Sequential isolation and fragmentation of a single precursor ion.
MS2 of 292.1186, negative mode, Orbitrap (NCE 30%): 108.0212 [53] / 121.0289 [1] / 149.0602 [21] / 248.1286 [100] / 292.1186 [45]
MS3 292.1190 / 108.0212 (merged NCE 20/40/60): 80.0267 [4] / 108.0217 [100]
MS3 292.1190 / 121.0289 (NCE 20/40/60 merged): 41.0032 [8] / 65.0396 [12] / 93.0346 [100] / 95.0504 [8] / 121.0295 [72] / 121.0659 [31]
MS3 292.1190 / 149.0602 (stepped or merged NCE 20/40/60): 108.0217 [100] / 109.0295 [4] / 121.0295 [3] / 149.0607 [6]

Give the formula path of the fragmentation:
C15H18NO5-, minus C9H14NO3 gives C6H4O2-
C15H18NO5-, minus C8H13NO3 gives C7H5O2-
C15H18NO5-, minus C6H9NO3 gives C9H9O2-
Adduct	[M-H]-
Formula	C15H19NO5
Smiles	CC(C)C(NC(=O)c1ccc2c(c1)OCCCO2)C(=O)O
